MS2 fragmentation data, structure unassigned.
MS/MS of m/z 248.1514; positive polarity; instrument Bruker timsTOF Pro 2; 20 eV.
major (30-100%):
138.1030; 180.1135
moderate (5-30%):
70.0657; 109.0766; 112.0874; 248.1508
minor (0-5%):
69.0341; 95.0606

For [M+H]+ the neutral molecule weighs 248.1514 - 1.0073 = 247.1441.
Exam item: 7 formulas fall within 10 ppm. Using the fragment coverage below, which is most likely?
C9H18FN5O2 -1.3 ppm, 73%
C12H17N5O +3.3 ppm, 100%
C10H22N3O2P -3.4 ppm, 73%
C11H22ClN3O -4.1 ppm, 24%
C11H21NO5 +8.7 ppm, 69%
In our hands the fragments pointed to C12H17N5O: +3.3 ppm, RDBE 7.
Reading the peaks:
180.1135 C9H14N3O+, loss of C3H4N2
138.1030 C7H12N3+, loss of C5H6N2O
112.0874 C5H10N3+, loss of C7H8N2O
109.0766 C6H9N2+, loss of C6H9N3O
95.0606 C5H7N2+, loss of C7H11N3O
70.0657 C4H8N+, loss of C8H10N4O
Substructure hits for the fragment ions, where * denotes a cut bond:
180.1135 *CC(C)NCc1noc(C2CC2)n1
138.1030 *CNC(C)Cn1cccn1
112.0874 *NC(*)Cn1cccn1
109.0766 *C(C)Cn1cccn1
This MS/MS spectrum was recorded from CC(Cn1cccn1)NCc1noc(C2CC2)n1, which has the formula C12H17N5O.
